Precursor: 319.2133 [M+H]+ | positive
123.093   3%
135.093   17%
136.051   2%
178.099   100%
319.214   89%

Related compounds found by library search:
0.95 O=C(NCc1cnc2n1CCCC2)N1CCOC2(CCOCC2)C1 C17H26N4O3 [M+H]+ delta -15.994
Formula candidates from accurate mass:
C10H26N10S (-0.7 ppm), C17H26N4O2 (+1.4 ppm), C16H30O6 (+5.6 ppm), C14H30N4O2S (-9.2 ppm), C17H31FO2S (+9.9 ppm); 15 CHNOPSFCl formulas within 10 ppm
What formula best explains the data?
C17H26N4O2
Contained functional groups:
urea; pyrrolidine; imidazole
SMILES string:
O=C(NCc1cnc2n1CCCC2)N1CCC2(CCOCC2)C1
MS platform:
Bruker timsTOF Pro 2
CE:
20/40/60 eV combined
Collision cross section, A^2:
184.7
